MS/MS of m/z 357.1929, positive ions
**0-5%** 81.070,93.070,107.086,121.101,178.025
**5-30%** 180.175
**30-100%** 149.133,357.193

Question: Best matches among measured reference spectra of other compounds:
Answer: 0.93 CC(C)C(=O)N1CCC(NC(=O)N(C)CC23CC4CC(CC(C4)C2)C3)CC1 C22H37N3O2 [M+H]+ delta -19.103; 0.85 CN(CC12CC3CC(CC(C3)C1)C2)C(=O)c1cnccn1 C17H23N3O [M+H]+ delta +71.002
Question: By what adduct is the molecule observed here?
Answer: [M+H]+
Question: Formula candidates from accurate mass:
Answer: C16H25FN4O4 (-1.0 ppm), C19H24N4O3 (+2.2 ppm), C16H28N4O3S (-7.3 ppm); 50 CHNOPSFCl formulas within 10 ppm
Question: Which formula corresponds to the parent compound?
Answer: C19H24N4O3
Question: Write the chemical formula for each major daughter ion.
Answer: 180.175 C12H22N+; 149.133 C11H17+
Question: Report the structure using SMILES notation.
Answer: CN(CC12CC3CC(CC(C3)C1)C2)C(=O)Cn1c(=O)[nH]cc(C#N)c1=O
Question: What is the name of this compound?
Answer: N-[(adamantan-1-yl)methyl]-2-(5-cyano-2,6-dioxo-1,2,3,6-tetrahydropyrimidin-1-yl)-N-methylacetamide
Question: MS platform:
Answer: Bruker timsTOF Pro 2
Question: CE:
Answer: 20 eV
Question: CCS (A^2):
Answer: 190.0
